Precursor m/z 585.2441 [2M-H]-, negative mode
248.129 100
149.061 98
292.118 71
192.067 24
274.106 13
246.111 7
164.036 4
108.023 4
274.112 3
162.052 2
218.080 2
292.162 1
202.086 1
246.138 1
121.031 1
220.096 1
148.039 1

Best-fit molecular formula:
C15H19NO5
Identify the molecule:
4-[(3,4-dihydro-2H-1,5-benzodioxepin-7-yl)formamido]-3-methylbutanoic acid
Structural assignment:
CC(CNC(=O)c1ccc2c(c1)OCCCO2)CC(=O)O
MS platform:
Bruker timsTOF Pro 2
Energy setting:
60 eV
CCS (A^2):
227.1
